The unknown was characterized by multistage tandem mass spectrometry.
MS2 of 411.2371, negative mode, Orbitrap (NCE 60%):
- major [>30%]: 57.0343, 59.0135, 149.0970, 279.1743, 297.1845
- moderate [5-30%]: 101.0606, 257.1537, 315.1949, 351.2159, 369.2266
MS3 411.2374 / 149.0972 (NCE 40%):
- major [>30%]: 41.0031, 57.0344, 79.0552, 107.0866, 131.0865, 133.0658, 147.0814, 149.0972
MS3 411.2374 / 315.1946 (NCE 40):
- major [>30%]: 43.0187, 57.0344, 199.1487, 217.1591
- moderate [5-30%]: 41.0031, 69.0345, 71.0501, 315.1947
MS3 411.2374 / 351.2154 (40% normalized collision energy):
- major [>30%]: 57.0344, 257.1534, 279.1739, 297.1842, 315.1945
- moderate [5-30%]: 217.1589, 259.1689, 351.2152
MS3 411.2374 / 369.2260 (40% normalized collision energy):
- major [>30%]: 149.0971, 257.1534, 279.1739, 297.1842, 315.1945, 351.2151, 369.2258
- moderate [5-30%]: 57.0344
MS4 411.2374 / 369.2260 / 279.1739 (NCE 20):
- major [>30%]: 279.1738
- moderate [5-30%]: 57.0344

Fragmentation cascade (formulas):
C22H35O7-, minus C12H22O6 gives C10H13O-
C22H35O7-, minus C2H8O4 gives C20H27O3-
C22H35O7-, minus C2H4O2 gives C20H31O5-
C22H35O7-, minus C2H2O gives C20H33O6-
Adduct: [M-H]-
Formula: C22H36O7
Smiles: CC(=O)OC1C2CCC3C(C)(O)C4CC(O)C(C)(C)C4(O)C(O)CC13CC2(C)O
Name: Grayanotoxin i
